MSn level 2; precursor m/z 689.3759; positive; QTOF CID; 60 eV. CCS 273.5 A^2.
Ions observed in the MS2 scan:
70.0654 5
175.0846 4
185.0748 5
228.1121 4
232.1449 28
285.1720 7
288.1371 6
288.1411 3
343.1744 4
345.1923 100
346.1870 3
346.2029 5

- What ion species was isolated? [2M+H]+
- Anyone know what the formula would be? C18H24N4O3
- What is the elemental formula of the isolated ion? C36H49N8O6+
- Assign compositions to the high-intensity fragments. 345.1923 C18H25N4O3+, 285.1720 C16H21N4O+, 232.1449 C13H18N3O+
- What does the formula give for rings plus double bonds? 9
- Which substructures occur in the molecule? amide; methoxy; tertiary amine; aniline nitrogen; benzene ring; piperazine
- Which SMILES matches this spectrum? O=C(Nc1cc(C)cc(N2CCN(C)CC2)c1)c1cc(COC)on1
- State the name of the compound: 5-(methoxymethyl)-N-[3-methyl-5-(4-methylpiperazin-1-yl)phenyl]-1,2-oxazole-3-carboxamide
